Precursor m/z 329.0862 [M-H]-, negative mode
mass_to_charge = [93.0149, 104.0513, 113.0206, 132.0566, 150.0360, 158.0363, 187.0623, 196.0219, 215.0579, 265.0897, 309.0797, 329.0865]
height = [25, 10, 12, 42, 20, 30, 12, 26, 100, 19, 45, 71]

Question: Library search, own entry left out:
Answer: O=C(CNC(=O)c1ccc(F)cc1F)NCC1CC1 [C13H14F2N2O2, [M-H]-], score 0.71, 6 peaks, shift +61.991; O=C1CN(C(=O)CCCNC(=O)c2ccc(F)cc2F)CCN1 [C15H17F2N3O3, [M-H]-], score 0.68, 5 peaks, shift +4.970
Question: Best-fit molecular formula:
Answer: C16H12F2N4O2
Question: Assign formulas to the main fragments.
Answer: 309.0797 C16H10FN4O2-; 215.0579 C10H7N4O2-; 132.0566 C7H6N3-
Question: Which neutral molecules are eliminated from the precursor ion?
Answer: FH (hydrogen fluoride) to 309.0797
Question: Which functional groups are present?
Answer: amide, benzene ring, pyrazole, aryl fluoride
Question: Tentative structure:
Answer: O=C(CNC(=O)c1ccc(F)cc1F)Nc1ccc2c[nH]nc2c1
Question: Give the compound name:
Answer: 2-[(2,4-difluorophenyl)formamido]-N-(2H-indazol-6-yl)acetamide
Question: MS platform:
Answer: Bruker timsTOF Pro 2
Question: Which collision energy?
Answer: stepped 20/40/60 eV
